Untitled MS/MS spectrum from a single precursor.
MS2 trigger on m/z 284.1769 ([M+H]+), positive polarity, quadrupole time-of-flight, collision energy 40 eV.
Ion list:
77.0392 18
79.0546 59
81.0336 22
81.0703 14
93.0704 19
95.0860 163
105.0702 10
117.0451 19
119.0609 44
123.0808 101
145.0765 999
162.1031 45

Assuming [M+H]+, subtracting the adduct gives 284.1769 - 1.0073 = 283.1696 Da for the neutral.
formula_candidates=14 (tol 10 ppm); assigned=C17H21N3O; error=+4.1 ppm; rdbe=9
Observed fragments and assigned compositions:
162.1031 C9H12N3+, loss of C8H10O
145.0765 C9H9N2+, loss of C8H13NO
123.0808 C8H11O+, loss of C9H11N3
119.0609 C7H7N2+, loss of C10H15NO
95.0860 C7H11+, loss of C10H11N3O
79.0546 C6H7+, loss of C11H15N3O
Likely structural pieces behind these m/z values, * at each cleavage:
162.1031 *NCc1cn2c(C)cccc2n1
145.0765 *Cc1cn2c(C)cccc2n1
123.0808 *C(=O)C1C2CCCCC21
119.0609 *c1cn2c(*)cccc2n1
Identified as Cc1cccc2nc(CNC(=O)C3C4CCCCC43)cn12 (molecular formula C17H21N3O).
